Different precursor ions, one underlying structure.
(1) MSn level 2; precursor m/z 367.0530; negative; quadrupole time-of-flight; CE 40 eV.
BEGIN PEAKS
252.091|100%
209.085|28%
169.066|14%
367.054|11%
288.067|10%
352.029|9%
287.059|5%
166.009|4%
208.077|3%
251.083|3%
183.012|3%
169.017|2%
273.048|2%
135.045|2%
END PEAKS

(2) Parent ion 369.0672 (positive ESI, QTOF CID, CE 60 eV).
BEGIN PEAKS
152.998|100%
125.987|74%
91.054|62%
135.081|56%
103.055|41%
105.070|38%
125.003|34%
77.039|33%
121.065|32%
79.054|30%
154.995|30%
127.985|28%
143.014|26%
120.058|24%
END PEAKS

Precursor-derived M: 368.0603 from 367.0530 as [M-H]-, 368.0599 from 369.0672 as [M+H]+.
{"formula": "C16H17ClN2O4S", "fragments": "from the [M-H]- precursor, 352.029 C15H13ClN2O4S-", "smiles": "COc1cc(C)c(S(=O)(=O)Nc2ccc(C(N)=O)c(Cl)c2)cc1C"}
